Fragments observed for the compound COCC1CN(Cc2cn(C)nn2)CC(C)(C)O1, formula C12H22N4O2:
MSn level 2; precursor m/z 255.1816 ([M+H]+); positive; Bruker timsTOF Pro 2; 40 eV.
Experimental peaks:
68.051 : 0.31, 82.066 : 0.11, 84.082 : 1.00, 97.077 : 0.27, 98.097 : 0.54, 108.081 : 0.11, 128.108 : 0.12, 172.134 : 0.79
